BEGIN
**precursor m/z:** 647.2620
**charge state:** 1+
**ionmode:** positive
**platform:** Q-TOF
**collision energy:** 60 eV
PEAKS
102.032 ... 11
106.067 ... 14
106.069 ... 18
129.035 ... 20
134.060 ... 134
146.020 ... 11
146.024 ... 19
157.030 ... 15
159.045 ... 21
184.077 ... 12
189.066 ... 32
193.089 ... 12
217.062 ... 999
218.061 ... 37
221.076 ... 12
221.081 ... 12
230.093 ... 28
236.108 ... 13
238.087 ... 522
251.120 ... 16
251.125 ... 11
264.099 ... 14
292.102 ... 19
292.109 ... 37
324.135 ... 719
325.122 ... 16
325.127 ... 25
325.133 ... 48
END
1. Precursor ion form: [2M+H]+
2. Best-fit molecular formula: C18H17N3O3
3. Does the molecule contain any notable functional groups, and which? amide, methoxy, benzene ring
4. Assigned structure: COCc1nnc(-c2cccc(C(=O)N(C)c3ccccc3)c2)o1
5. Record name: 3-[5-(methoxymethyl)-1,3,4-oxadiazol-2-yl]-N-methyl-N-phenylbenzamide
